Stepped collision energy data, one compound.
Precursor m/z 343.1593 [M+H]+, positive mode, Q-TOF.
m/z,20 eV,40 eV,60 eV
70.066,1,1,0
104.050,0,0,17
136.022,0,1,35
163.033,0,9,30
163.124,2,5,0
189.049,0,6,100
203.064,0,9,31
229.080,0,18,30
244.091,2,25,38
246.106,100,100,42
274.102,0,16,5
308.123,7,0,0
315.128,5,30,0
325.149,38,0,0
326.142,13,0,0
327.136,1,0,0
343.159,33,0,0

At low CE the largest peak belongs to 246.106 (C13H16N3S+); by high CE, 189.049 (C10H9N2S+) is largest.
{"formula": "C18H22N4OS", "name": "1-{4-[4-(pyridin-4-yl)-1,3-thiazol-2-yl]piperidine-1-carbonyl}cyclobutan-1-amine", "smiles": "c1(-c2ccncc2)csc(C2CCN(C(=O)C3(N)CCC3)CC2)n1"}
